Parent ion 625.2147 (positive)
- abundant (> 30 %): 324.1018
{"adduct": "[2M+Na]+", "neutral_mass": "301.1126", "formula": "C14H17F2NO4", "fragments": "324.1018 C14H17F2NNaO4+", "instrument": "Bruker timsTOF Pro 2", "collision_energy": "40 eV", "ccs": "237.6"}
